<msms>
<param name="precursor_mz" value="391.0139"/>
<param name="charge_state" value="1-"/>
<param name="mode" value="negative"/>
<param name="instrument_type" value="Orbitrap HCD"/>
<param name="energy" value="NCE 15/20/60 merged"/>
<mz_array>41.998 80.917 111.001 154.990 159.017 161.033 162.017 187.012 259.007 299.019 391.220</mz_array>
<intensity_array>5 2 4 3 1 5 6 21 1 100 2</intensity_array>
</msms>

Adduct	[M-H]-
Formula	C15H12ClF3N2O3S
Smiles	O=C(NCCS(=O)(=O)c1ccc(C(F)(F)F)cn1)c1ccc(Cl)cc1
